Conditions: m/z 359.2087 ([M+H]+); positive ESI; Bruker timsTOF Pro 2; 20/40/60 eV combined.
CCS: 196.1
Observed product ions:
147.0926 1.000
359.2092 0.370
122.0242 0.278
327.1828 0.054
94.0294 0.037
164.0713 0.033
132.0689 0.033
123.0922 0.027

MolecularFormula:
C19H26N4O3
Molecule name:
5-[(2S,4R)-2-(4,5-dimethyl-1H-imidazol-2-yl)-4-methoxypyrrolidine-1-carbonyl]-2-(propan-2-yloxy)pyridine
Molecular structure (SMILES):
COC1CC(c2nc(C)c(C)[nH]2)N(C(=O)c2ccc(OC(C)C)nc2)C1
